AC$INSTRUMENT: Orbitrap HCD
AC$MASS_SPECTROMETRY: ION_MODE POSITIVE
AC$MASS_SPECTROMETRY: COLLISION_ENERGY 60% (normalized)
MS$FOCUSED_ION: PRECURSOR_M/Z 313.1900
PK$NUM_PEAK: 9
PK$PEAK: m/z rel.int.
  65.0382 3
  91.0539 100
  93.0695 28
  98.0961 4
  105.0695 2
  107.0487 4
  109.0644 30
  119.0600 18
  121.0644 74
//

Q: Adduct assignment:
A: [M+H]+
Q: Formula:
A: C19H24N2O2
Q: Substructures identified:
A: methoxy, tertiary amine, benzene ring, pyridine, piperidine
Q: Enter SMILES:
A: COc1ccccc1CN1CCCC(COc2ccncc2)C1
